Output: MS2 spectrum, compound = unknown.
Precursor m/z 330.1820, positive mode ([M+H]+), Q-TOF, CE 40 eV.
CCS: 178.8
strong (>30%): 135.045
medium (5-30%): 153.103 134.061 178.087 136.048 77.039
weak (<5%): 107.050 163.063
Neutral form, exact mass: 329.1739. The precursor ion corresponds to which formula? C18H24N3O3+. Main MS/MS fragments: 178.087 C10H12NO2+; 153.103 C8H13N2O+; 135.045 C8H7O2+; 134.061 C8H8NO+; 107.050 C7H7O+; 77.039 C6H5+. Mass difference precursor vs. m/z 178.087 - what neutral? C8H12N2O. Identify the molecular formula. C18H23N3O3. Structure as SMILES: c1cccc(C(=O)N2CCOCC2c2c(C)nn(C)c2C)c1OC.
